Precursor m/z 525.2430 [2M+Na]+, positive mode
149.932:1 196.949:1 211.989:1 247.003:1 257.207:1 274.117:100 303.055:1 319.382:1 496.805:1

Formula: C12H17N3O3
Instrument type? Bruker timsTOF Pro 2
Energy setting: 20 eV
CCS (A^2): 226.1
